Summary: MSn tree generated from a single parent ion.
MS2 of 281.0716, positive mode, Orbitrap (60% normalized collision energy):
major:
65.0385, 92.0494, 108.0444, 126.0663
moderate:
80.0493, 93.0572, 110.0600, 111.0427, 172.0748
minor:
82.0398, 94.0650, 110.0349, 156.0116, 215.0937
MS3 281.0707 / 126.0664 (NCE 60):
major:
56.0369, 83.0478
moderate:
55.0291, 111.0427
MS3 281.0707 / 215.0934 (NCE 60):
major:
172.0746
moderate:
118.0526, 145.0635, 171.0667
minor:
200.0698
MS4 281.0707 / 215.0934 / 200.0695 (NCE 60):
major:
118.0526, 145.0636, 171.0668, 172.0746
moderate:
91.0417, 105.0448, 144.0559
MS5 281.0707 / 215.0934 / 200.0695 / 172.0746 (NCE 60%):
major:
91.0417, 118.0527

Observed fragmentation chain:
C11H13N4O3S+, minus C6H5NO2S gives C5H8N3O+
Identify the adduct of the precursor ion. [M+H]+
Formula: C11H12N4O3S
What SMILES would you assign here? O(C)c1cnc(NS(=O)(=O)c2ccc(N)cc2)nc1
State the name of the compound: sulfameter
